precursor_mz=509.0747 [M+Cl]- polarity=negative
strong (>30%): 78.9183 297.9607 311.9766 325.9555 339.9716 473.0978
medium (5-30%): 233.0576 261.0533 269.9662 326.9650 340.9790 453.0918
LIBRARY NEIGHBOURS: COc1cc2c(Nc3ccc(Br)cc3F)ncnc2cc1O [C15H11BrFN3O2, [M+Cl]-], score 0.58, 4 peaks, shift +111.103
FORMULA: C22H24BrFN4O2
DIAGNOSTIC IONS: 78.9183 = bromide
CLASS: Benzodiazines
SMILES: COc1cc2c(Nc3ccc(Br)cc3F)ncnc2cc1OCC1CCN(C)CC1
NAME: Vandetanib
INSTRUMENT: Orbitrap ID-X
COLLISION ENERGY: merged NCE 15/20/60
